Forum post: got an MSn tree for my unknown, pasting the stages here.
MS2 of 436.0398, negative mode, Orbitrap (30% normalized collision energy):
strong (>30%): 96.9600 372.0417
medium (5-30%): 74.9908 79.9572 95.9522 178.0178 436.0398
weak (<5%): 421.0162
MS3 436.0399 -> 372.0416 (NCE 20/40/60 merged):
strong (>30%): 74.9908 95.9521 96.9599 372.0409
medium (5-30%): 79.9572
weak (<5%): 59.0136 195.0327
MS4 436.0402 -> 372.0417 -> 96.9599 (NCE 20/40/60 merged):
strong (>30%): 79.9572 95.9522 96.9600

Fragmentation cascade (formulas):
C12H22NO10S3- -(CH4OS)-> C11H18NO9S2- -(C11H17NO5S)-> HO4S-
1. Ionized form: [M-H]-
2. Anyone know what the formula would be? C12H23NO10S3
3. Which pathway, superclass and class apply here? Amino acids and Peptides; Amino acid glycosides; Glucosinolates
4. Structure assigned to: Glucoraphanin
5. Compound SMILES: C[S+]([O-])CCCCC(=NOS(=O)(=O)O)SC1OC(CO)C(O)C(O)C1O
